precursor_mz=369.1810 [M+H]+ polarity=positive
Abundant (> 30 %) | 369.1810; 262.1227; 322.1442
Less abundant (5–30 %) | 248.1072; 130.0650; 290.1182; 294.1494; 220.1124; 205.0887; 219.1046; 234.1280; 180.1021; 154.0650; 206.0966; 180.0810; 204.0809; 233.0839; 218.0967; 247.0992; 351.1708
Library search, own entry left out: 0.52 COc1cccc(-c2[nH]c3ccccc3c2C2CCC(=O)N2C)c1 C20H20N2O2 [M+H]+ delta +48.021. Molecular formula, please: C21H24N2O4. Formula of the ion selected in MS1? C21H25N2O4+. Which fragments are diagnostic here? 130.0650 = indolylmethyl (quinolinium). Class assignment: Alkaloids and derivatives > Vobasan alkaloids. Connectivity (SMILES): CC=C1C[N+](C)([O-])C2Cc3c([nH]c4ccccc34)C(=O)CC1C2C(=O)OC. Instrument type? Orbitrap ID-X. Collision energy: merged NCE 20/30/60.
